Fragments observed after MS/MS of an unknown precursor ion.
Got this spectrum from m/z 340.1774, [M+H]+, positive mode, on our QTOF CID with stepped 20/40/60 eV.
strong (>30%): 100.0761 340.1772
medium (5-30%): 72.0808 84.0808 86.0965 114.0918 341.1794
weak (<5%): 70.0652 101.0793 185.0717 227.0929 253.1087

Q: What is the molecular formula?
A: C18H21N5O2
Q: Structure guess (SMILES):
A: CC1CN(C)CC(c2nnc(-c3ccc(Cn4cccn4)cc3)o2)O1
